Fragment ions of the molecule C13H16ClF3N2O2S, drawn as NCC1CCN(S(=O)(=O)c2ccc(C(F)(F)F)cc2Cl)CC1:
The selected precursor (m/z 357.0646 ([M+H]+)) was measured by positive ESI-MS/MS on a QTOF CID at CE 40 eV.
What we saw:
{82.0657, 8%} C5H8N+
{96.0812, 18%} C6H10N+
{97.0890, 34%} C6H11N+
{176.9919, 4%}
{178.9879, 68%}
{194.9843, 2%}
{206.9936, 50%}
{226.9536, 3%} C7H3ClF3OS+
{242.9491, 100%} C7H3ClF3O2S+
{244.9657, 4%} C7H5ClF3O2S+
{271.9759, 22%} C8H6ClF3NO2S+
{285.9917, 15%} C9H8ClF3NO2S+
{297.9914, 4%} C10H8ClF3NO2S+
{340.0390, 83%} C13H14ClF3NO2S+
Ion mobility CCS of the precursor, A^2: 176.7
